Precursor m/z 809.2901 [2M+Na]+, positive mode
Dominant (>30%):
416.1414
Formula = C22H23N3O2S
Instrument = Bruker timsTOF Pro 2
Collision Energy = stepped 20/40/60 eV
Ccs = 285.9
